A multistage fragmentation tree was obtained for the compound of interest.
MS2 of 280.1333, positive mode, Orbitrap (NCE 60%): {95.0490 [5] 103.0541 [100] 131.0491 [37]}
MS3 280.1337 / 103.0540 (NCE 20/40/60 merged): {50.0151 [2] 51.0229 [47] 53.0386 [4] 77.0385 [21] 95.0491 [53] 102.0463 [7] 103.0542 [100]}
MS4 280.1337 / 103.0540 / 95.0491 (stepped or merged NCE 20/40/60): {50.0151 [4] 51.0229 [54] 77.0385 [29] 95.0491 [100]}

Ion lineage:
C18H18NO2+, minus C10H11NO2 gives C8H7+
1. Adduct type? [M+H-H2O]+
2. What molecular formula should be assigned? C18H19NO3
3. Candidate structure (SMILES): c1(C(O)CNC(=O)C=Cc2ccccc2)ccc(OC)cc1
4. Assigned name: (-)-aegeline
5. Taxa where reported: Aegle marmelos, Zanthoxylum coriaceum and 1 more
